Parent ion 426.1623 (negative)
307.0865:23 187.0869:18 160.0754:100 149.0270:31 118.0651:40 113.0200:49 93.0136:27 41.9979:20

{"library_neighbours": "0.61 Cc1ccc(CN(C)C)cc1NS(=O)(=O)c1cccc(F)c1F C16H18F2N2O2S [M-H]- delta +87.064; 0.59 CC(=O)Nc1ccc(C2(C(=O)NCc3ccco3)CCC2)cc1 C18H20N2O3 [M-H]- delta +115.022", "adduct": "[M-H]-", "formula": "C23H23F2N3O3", "fragments": "187.0869 C11H11N2O-, 160.0754 C10H10NO-, 118.0651 C8H8N-, 113.0200 C6H3F2-, 93.0136 C6H2F-, 41.9979 CNO-", "diagnostic_ions": "41.9979 = cyanate", "smiles": "C(=O)(c1c(F)cccc1F)N1Cc2cc(NC(C)=O)ccc2CC1C(=O)N1CCCC1", "name": "N-[2-(2,6-DIFLUOROBENZOYL)-3-(PYRROLIDINE-1-CARBONYL)-1,2,3,4-TETRAHYDROISOQUINOLIN-7-YL]ACETAMIDE", "instrument": "Orbitrap ID-X", "collision_energy": "NCE 60"}
